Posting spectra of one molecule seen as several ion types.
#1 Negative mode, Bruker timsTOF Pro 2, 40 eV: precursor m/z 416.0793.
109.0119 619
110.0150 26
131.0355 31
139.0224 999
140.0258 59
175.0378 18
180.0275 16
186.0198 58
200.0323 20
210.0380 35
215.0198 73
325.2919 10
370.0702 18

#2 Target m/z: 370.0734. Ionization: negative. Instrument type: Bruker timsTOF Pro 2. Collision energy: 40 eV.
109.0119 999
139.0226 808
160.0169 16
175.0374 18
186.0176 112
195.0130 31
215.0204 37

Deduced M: 371.0811 from 416.0793 as [M+HCOO]-, 371.0807 from 370.0734 as [M-H]-.
Formula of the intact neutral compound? C17H16F3NO3S
Note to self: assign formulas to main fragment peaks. from the [M-H]- precursor, 186.0176 C8H3F3NO-; 139.0226 C7H7OS-; 109.0119 C6H5S-
Please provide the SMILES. COc1ccc(CNC(=O)c2cc3c(s2)CCOC3)c(C(F)(F)F)c1
